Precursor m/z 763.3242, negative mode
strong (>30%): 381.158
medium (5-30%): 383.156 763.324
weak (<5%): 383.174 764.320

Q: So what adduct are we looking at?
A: [2M-H]-
Q: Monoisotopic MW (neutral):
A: 382.1659
Q: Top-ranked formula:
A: C19H27ClN2O4
Q: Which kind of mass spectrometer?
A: Bruker timsTOF Pro 2
Q: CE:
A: 20 eV
Q: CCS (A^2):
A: 267.9
